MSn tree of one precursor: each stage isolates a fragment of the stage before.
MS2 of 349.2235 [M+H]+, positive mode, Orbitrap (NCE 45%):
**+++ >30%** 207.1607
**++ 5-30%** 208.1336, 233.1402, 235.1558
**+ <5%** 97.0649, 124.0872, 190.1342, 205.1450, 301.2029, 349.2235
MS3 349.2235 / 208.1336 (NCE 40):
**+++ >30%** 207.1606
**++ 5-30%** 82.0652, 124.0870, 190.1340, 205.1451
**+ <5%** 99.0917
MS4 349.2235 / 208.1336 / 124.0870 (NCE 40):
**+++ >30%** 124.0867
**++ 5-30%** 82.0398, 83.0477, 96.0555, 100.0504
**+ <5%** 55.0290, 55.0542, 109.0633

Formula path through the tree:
C18H29N4O3+, minus C6H11N3O gives C12H18NO2+
1. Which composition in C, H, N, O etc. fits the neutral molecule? C18H28N4O3
2. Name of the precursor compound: 2-hydroxy-2-(oxan-4-yl)-1-(4-{5H,6H,7H,8H-[1,2,4]triazolo[4,3-a]pyridin-3-yl}piperidin-1-yl)ethan-1-one
3. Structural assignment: C1CCCc2nnc(C3CCN(C(=O)C(O)C4CCOCC4)CC3)n21
